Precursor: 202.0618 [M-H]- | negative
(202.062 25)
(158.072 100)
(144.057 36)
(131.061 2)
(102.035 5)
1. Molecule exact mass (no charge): 203.0695
2. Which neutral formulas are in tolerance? C7H13ClF3N (+1.1 ppm), C10H9N3O2 (-2.0 ppm), C5H10ClN7 (+2.2 ppm), C5H9F4N3O (+4.4 ppm)
3. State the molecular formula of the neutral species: C10H9N3O2
4. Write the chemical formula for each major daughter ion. 158.072 C9H8N3-; 144.057 C8H6N3-
5. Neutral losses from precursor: CO2 (carbon dioxide) to 158.072
6. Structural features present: carboxylic acid, benzene ring
7. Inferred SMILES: Cn1ncnc1-c1ccc(C(=O)O)cc1
8. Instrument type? Orbitrap ID-X
9. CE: 20% (normalized)
